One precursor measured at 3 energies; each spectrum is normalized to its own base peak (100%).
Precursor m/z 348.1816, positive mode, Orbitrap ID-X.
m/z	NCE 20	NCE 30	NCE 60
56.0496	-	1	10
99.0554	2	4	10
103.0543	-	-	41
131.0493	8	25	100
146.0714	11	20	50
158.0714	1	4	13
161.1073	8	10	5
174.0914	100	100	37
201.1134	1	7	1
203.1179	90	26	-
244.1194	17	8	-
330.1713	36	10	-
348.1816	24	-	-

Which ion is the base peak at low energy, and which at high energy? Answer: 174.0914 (C11H12NO+) and 131.0493 (C9H7O+), respectively.
Adduct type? [M+H]+. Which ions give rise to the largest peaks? 330.1713 C20H20N5+, 244.1194 C12H14N5O+, 203.1179 C12H15N2O+, 174.0914 C11H12NO+, 161.1073 C10H13N2+, 158.0714 C9H8N3+, 146.0714 C8H8N3+, 131.0493 C9H7O+. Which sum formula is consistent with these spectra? C20H21N5O. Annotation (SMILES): O=C1CC(c2ccccc2)N(Cc2ncnn2-c2ccccc2)CCN1.
